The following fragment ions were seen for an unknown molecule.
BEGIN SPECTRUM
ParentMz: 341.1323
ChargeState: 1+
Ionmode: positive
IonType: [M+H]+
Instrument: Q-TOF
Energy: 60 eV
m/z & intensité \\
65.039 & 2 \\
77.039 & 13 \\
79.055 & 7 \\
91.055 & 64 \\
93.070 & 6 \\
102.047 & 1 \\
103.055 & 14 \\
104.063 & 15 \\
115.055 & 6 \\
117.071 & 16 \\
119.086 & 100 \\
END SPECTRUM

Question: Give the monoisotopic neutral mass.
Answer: 340.1245
Question: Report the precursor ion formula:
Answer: C19H21N2O2S+
Question: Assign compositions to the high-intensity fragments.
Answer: 119.086 C9H11+, 117.071 C9H9+, 104.063 C8H8+, 103.055 C8H7+, 91.055 C7H7+
Question: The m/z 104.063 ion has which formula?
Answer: C8H8+
Question: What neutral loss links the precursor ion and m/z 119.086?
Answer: C10H10N2O2S
Question: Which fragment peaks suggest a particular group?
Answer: 91.055 = benzyl/tropylium; 77.039 = phenyl
Question: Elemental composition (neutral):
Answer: C19H20N2O2S
Question: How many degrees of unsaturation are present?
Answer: 11
Question: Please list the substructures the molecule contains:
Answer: methoxy; thioether; benzene ring
Question: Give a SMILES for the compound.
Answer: n1nc(Cc2ccc(OC)cc2)oc1SCc1cc(C)ccc1C
Question: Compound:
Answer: 2-{[(2,5-dimethylphenyl)methyl]sulfanyl}-5-[(4-methoxyphenyl)methyl]-1,3,4-oxadiazole
